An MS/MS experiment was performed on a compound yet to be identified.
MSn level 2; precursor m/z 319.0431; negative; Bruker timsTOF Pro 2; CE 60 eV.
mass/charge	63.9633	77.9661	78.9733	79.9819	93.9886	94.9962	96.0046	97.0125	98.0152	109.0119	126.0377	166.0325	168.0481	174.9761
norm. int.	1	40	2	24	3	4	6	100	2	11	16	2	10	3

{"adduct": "[M-H]-", "neutral_mass": "320.0501", "fragments": "168.0481 C8H10NOS-; 126.0377 C6H8NS-; 109.0119 C6H5S-; 97.0125 C5H5S-; 96.0046 C5H4S-; 94.9962 C5H3S-; 79.9819 H2NO2S-; 77.9661 NO2S-", "formula": "C11H16N2O5S2", "rdbe": "5", "smiles": "CC(=O)NCCc1ccc(S(=O)(=O)NC(C)C(=O)O)s1"}
